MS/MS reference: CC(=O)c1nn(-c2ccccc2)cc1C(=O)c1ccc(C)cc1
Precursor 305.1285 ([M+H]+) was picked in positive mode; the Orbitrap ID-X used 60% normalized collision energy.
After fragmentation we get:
43.0178 100 C2H3O+
104.0493 16
116.0494 4
119.0488 2 C8H7O+
144.0444 2
171.0553 78 C10H7N2O+
213.0659 89 C12H9N2O2+
